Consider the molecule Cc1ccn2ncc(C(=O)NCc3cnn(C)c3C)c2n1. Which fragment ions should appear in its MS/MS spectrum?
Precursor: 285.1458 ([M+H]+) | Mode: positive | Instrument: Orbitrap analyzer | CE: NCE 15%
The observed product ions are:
high (30-100%): 109.076 [C6H9N2+]. mid (5-30%): 97.076 [C5H9N2+], 160.051 [C8H6N3O+], 178.061. low (0-5%): 189.077 [C9H9N4O+].
